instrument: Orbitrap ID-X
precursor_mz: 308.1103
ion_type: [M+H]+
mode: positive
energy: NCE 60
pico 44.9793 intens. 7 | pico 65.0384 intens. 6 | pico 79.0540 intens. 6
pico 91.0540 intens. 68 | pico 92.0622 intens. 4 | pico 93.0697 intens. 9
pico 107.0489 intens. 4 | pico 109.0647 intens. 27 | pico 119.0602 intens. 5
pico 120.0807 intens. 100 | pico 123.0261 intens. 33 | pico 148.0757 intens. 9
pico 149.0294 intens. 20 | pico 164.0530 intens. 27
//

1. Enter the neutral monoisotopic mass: 307.1031
2. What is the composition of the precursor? C19H18NOS+
3. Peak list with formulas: 164.0530 C9H10NS+; 120.0807 C8H10N+; 91.0540 C7H7+
4. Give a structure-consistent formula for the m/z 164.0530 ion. C9H10NS+
5. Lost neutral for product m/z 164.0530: C10H8O
6. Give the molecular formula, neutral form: C19H17NOS
7. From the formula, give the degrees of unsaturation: 12
8. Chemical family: Naphthalenes
9. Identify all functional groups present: aniline nitrogen, benzene ring
10. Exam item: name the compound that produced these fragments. tolnaftate
11. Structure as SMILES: Cc1cccc(N(C)C(=S)Oc2ccc3ccccc3c2)c1
